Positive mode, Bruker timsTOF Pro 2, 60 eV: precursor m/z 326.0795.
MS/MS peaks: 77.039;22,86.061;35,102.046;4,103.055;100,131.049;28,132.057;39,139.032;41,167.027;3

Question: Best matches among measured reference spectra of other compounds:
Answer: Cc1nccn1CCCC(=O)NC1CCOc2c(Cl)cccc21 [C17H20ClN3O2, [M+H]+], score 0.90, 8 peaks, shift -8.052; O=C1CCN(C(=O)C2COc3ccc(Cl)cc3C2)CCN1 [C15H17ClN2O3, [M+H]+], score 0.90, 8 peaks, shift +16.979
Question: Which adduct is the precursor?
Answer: [M+H]+
Question: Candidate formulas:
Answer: C11H12ClF4N5 (+1.5 ppm), C15H16ClNO5 (+1.6 ppm), C13H12FN3O6 (+3.7 ppm), C12H21FNO2PS2 (-4.0 ppm), C11H14F3N3O3S (+4.4 ppm); 76 CHNOPSFCl formulas within 10 ppm
Question: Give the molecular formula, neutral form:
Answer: C15H16ClNO5
Question: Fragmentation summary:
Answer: 139.032 C8H8Cl+, 131.049 C9H7O+, 103.055 C8H7+, 86.061 C4H8NO+, 77.039 C6H5+
Question: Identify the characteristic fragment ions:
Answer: 77.039 = phenyl
Question: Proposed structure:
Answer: O=C(O)C1COCCN1C(=O)C1COc2ccc(Cl)cc2C1
Question: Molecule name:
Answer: 4-(6-chloro-3,4-dihydro-2H-1-benzopyran-3-carbonyl)morpholine-3-carboxylic acid
